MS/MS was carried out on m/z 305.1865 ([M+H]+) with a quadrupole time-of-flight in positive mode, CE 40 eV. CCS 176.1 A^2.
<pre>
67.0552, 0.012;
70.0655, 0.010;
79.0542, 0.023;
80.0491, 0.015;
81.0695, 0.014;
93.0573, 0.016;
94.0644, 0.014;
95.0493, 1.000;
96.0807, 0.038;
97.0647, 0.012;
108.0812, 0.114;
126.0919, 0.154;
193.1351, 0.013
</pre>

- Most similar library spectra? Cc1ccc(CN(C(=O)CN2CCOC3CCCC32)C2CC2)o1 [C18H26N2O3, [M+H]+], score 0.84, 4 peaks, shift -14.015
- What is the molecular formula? C17H24N2O3
- Give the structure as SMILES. o1c(C)ccc1CN(C(=O)CN1CC(O)C2(CC2)C1)C1CC1
